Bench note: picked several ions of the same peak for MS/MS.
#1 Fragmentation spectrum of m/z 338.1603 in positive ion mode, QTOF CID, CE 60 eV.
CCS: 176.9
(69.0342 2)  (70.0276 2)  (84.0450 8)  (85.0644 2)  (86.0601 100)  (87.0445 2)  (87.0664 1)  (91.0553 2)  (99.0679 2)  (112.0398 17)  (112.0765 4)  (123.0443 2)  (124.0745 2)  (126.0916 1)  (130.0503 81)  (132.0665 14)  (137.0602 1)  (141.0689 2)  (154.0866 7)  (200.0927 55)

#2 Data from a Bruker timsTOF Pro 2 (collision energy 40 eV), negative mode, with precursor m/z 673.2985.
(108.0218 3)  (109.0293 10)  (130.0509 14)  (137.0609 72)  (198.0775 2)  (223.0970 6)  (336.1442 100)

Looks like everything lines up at 337.1530 from 338.1603 as [M+H]+; 337.1529 from 673.2985 as [2M-H]- neutral.
formula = C17H23NO6
fragments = from the [M+H]+ precursor, 200.0927 C9H14NO4+, 132.0665 C5H10NO3+, 130.0503 C5H8NO3+, 112.0398 C5H6NO2+, 86.0601 C4H8NO+
smiles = CCOc1ccccc1OCCCC(=O)N1CCOCC1C(=O)O
name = 4-[4-(2-ethoxyphenoxy)butanoyl]morpholine-3-carboxylic acid
